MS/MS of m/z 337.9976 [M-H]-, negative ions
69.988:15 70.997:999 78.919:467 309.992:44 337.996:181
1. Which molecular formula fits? C13H14BrN3OS
2. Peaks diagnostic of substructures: 78.919 = bromide
3. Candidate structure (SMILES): s1nnc(C)c1C(=O)NC(C)(C)c1ccccc1Br
4. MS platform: Bruker timsTOF Pro 2
5. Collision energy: 20/40/60 eV combined
6. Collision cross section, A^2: 166.1
